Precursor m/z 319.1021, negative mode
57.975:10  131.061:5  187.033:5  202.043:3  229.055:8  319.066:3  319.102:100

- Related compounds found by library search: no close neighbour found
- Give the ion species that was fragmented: [M-H]-
- Assigned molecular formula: C18H16N4S
- Canonical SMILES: Cc1cccc(Nc2ncnc3c2sc2c(C)cc(C)nc23)c1
- Instrument: Orbitrap ID-X
- Collision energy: stepped or merged NCE 20/60/75
